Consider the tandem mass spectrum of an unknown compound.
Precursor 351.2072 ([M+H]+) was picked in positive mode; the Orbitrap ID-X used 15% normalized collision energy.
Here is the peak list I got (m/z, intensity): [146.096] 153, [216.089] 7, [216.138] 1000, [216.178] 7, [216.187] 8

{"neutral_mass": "350.1994", "precursor_ion": "C22H27N2O2+", "fragments": "216.138 C14H18NO+, 146.096 C10H12N+", "formula": "C22H26N2O2", "rdbe": "11", "groups": "amide; benzene ring", "smiles": "CC(=O)N(c1ccccc1)C1CC(C)N(C(=O)C(C)C)c2ccccc21", "name": "N-[2-methyl-1-(2-methylpropanoyl)-3,4-dihydro-2H-quinolin-4-yl]-N-phenylacetamide"}
